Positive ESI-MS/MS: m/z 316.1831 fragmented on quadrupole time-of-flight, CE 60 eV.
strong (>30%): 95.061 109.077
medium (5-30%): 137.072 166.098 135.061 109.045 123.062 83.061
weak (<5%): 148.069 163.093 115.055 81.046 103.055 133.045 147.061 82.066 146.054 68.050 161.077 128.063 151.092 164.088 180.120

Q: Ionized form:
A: [M+H]+
Q: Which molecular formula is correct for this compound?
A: C18H22FN3O
Q: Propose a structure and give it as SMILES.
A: CC1CN(C(=O)CCc2cncn2C)CCc2ccc(F)cc21
